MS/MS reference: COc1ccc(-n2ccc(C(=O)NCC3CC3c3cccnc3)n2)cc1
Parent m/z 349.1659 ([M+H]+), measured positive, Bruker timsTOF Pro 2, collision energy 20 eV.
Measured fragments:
strong (>30%): 132.082 [C9H10N+] 201.067 [C11H9N2O2+] 349.167 [C20H21N4O2+]
medium (5-30%): 120.082 [C8H10N+] 130.066 [C9H8N+] 218.093 [C11H12N3O2+]
weak (<5%): 117.058 [C8H7N+] 230.093 [C12H12N3O2+]
